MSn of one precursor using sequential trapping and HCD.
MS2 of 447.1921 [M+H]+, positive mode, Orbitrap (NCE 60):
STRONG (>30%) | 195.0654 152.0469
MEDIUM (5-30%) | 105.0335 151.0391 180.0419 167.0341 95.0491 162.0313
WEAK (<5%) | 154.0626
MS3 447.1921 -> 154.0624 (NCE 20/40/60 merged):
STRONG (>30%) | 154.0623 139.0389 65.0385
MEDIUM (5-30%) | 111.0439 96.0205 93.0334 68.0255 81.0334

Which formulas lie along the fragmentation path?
C26H27N2O5+ -(C18H17N2O2)-> C8H10O3+
FORMULA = C26H26N2O5
SMILES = COc1ccc(C(=O)Nc2ccc3c(c2)CN(C(=O)c2ccccc2)CC3)c(OC)c1OC
